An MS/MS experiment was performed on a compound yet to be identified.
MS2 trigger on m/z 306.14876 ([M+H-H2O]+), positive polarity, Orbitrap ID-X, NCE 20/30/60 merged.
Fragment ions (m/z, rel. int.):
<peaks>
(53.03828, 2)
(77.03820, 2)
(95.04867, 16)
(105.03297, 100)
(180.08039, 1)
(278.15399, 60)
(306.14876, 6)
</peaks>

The [M+H-H2O]+ assignment implies a neutral mass of 306.14876 + 17.0033 = 323.1520 Da.
Formula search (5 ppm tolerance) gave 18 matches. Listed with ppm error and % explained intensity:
C20H21NO3 -0.3 ppm, 100%
C11H23FN5O3P -0.6 ppm, 100%
C10H19F2N7O3 +0.9 ppm, 100%
C14H22N5O2P +2.9 ppm, 100%
C17H22FNO4 -3.8 ppm, 99%
Candidate C20H21NO3 preferred (-0.3 ppm, RDBE 11); candidates such as C10H19F2N7O3 achieve the same coverage only with more heteroatom kinds.
Taking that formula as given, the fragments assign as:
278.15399 C19H20NO+, loss of carbon monoxide (CO)
105.03297 C7H5O+, loss of C13H15NO; benzoyl
95.04867 C6H7O+, loss of C14H13NO
Substructure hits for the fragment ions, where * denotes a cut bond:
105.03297 *C(=O)c1ccccc1
95.04867 *OC1(*)CCCCC1
Taken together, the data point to O=C(OC1(C(=O)Nc2ccccc2)CCCCC1)c1ccccc1 (C20H21NO3).
